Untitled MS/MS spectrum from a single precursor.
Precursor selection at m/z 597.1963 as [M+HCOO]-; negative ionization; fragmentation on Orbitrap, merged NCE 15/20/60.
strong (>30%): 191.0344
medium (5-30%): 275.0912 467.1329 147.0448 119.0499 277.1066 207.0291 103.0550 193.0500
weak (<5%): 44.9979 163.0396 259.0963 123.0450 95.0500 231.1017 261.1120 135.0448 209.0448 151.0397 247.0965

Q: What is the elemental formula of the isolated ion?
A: C31H33O12-
Q: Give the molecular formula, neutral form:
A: C30H32O10
Q: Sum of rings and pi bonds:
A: 15
Q: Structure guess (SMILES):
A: CC(C)=CC(O)C12OC1C(=O)C1=C(C2=O)C2OC(C)C1C1C(C)OC=C3C(=O)C4(C(O)C=C(C)C)OC4C(=O)C321
